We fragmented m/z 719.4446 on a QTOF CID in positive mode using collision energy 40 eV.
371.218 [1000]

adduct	[2M+Na]+
neutral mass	348.2274
formula	C17H28N6O2
precursor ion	C34H56N12NaO4+
